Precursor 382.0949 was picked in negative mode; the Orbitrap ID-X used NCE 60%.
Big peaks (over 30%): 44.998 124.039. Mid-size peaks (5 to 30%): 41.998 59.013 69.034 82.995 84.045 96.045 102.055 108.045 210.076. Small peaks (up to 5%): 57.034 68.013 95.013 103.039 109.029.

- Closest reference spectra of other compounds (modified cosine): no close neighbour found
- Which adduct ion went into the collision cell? [M+HCOO]-
- Exact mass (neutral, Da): 337.0984
- What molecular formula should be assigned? C16H19NO5S
- Formula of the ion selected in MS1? C17H20NO7S-
- Note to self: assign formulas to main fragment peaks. 124.039 C6H6NO2-; 59.013 C2H3O2-; 44.998 CHO2-
- Candidate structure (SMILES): CC(=O)OC(C)(C)C(=O)NCC(O)(c1ccco1)c1cccs1
